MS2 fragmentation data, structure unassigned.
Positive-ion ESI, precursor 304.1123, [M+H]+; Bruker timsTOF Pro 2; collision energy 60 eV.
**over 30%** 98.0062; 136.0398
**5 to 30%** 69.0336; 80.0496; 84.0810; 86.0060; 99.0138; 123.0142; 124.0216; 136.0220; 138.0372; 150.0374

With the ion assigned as [M+H]+, the free molecule has mass 304.1123 - 1.0073 = 303.1050.
Taking C15H17N3O2S from the 44 candidates at 10 ppm (+2.9 ppm error, RDBE 9).
Which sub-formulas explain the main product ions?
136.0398 C7H6NO2+, loss of C8H12N2S
124.0216 C6H6NS+, loss of C9H12N2O2
123.0142 C6H5NS+, loss of C9H13N2O2
98.0062 C4H4NS+, loss of C11H14N2O2
69.0336 C4H5O+, loss of C11H13N3OS
Substructures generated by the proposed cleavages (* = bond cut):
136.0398 *C(=O)c1cc(C2CC2)on1
124.0216 *CCC(*)c1nccs1
123.0142 *CCC(*)c1nccs1
98.0062 *C(*)c1nccs1
The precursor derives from 1-(5-cyclopropyl-1,2-oxazole-3-carbonyl)-2-(1,3-thiazol-2-yl)piperidine (C15H17N3O2S), SMILES O=C(c1cc(C2CC2)on1)N1CCCCC1c1nccs1.
